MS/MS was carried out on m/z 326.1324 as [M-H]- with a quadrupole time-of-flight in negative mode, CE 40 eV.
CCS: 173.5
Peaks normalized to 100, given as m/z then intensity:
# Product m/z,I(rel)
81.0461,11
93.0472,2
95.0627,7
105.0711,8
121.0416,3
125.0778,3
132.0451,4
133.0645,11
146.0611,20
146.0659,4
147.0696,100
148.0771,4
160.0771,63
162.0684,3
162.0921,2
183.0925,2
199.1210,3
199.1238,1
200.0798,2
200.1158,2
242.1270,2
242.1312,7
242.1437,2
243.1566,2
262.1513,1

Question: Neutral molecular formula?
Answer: C15H19F2N3O3
Question: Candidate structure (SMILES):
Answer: Cn1nccc1C(NC(=O)CC12CCCCC1C2(F)F)C(=O)O
